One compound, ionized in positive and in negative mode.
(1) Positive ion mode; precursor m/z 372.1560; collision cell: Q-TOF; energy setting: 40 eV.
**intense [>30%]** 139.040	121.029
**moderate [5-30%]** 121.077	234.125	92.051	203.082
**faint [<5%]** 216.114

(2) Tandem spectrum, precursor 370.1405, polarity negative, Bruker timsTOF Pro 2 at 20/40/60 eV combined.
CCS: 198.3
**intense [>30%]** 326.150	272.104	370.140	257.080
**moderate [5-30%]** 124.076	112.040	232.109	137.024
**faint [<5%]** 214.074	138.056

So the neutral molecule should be 371.1487 from 372.1560 as [M+H]+, 371.1478 from 370.1405 as [M-H]-.
1. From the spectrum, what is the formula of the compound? C19H21N3O5
2. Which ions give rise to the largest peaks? from the [M+H]+ precursor, 234.125 C12H16N3O2+; 139.040 C7H7O3+; 121.077 C7H9N2+; 121.029 C7H5O2+; 92.051 C6H6N+
3. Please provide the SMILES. N(C)(Cc1cc(C(=O)O)c(C)o1)C(=O)C1CC(=O)N(Cc2ccccn2)C1
